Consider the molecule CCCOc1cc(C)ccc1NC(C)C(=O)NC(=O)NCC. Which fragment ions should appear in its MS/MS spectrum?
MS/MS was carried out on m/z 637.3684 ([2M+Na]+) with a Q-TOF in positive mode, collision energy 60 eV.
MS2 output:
214.1207, 100 (C12H17NNaO+) / 193.1365, 8 / 193.1310, 12 / 192.1397, 21 (C12H18NO+)
CCS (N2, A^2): 271.5
